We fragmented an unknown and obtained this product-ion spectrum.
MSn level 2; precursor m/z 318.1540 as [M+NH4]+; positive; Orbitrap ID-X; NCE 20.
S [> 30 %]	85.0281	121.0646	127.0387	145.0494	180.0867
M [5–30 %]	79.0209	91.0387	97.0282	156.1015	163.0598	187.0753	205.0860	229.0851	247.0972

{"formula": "C14H20O7", "smiles": "OCCc1ccc(OC2OC(CO)C(O)C(O)C2O)cc1", "name": "Icariside D2"}
